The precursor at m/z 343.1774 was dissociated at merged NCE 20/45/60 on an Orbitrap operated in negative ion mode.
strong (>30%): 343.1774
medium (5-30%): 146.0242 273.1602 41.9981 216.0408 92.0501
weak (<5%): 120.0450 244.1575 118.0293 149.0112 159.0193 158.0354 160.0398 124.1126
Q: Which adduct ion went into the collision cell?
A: [M-H]-
Q: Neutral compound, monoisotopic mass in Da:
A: 344.1848
Q: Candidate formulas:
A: C16H26F2N4S (+0.2 ppm), C18H24N4O3 (-0.5 ppm), C11H24N10OS (-2.5 ppm), C11H30ClN6O2P (-2.8 ppm); 22 CHNOPSFCl formulas within 5 ppm
Q: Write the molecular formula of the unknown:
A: C18H24N4O3
Q: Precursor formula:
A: C18H23N4O3-
Q: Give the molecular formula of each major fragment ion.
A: 273.1602 C16H21N2O2-; 146.0242 C8H4NO2-; 41.9981 CNO-
Q: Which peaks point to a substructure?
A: 41.9981 = cyanate
Q: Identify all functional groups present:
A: lactam, urea, benzene ring, piperidine
Q: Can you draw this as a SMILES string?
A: CC1CCN(C(=O)Nc2ccc(C3=NNC(=O)CO3)cc2)CC1(C)C
